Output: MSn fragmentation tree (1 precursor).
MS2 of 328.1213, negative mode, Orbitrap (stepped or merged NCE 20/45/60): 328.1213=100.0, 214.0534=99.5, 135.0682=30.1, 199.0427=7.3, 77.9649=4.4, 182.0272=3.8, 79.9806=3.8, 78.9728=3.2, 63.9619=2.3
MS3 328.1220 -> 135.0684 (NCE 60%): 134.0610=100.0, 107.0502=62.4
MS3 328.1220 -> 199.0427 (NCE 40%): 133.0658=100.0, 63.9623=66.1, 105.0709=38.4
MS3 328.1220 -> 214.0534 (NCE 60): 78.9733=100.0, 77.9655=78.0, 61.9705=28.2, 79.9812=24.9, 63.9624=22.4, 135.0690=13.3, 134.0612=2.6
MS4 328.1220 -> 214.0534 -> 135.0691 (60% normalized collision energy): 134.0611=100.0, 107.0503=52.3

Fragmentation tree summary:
C15H22NO5S- -(C6H11NO2)-> C9H11O3S-
C15H22NO5S- -(C6H10O2)-> C9H12NO3S-
adduct	[M-H]-
formula	C15H23NO5S
smiles	COc1cc(C)c(C)cc1S(=O)(=O)NCC1(O)CCOCC1
